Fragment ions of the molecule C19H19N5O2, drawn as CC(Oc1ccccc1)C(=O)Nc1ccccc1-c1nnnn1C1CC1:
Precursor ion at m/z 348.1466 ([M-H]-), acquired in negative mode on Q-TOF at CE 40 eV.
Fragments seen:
93.0348 469
117.0455 73
131.0487 999
142.0408 100
144.0563 350
157.0641 22
171.0553 24
172.0884 510
193.0765 30
CCS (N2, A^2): 180.1
